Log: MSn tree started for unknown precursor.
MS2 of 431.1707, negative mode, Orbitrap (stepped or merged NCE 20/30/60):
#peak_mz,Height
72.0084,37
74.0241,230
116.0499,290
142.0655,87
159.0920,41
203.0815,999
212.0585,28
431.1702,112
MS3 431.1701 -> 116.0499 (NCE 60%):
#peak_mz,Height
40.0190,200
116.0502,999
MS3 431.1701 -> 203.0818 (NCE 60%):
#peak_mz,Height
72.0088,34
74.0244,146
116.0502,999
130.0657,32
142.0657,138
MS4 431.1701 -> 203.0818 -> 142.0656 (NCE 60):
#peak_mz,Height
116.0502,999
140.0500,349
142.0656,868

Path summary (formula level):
C24H23N4O4- -(C16H17N3O4)-> C8H6N-
C24H23N4O4- -(C13H12N2O2)-> C11H11N2O2- -(CH3NO2)-> C10H8N-
{"adduct": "[M-H]-", "formula": "C24H24N4O4", "smiles": "OC(=O)C(Cc1c[nH]c2ccccc12)NC(=O)Cc1c(-c2ccc(OC)cc2)n[nH]c1C", "name": "(2S)-3-(1H-Indol-3-YL)-2-((2-(3-(4-methoxyphenyl)-5-methyl-1H-pyrazol-4-YL)acetyl)amino)propanoic acid"}
